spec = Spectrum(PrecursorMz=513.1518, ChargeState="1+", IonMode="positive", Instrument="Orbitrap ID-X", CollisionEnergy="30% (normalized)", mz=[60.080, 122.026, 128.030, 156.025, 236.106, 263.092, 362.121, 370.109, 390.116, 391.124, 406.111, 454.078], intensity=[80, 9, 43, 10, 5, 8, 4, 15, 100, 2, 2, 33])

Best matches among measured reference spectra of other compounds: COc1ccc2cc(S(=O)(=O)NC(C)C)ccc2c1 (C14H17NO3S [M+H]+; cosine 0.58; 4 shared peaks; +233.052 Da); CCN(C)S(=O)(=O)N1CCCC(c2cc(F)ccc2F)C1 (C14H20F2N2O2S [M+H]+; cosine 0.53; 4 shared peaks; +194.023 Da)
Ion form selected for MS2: [M+H]+
Which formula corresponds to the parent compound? C24H22F2N6O3S
Identify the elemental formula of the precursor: C24H23F2N6O3S+
Class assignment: Organooxygen compounds / Carbonyl compounds
Structure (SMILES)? c1(C(=O)c2c(F)ccc(NS(=O)(=O)N(C)CC)c2F)c[nH]c2ncc(-c3cnc(C4CC4)nc3)cc12
